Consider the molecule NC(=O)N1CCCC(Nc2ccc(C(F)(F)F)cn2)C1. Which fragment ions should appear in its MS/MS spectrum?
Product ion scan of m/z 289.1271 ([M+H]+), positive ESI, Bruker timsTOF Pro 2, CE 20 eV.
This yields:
175.0488 2 C7H6F3N2+
229.0960 87 C11H12F3N2+
246.1224 62 C11H15F3N3+
272.1013 100 C12H13F3N3O+
289.1284 27 C12H16F3N4O+
Collision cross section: 158.2
